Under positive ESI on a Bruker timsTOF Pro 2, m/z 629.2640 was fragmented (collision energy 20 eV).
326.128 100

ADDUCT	[2M+Na]+
NEUTRAL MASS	303.1372
FORMULA	C19H17N3O
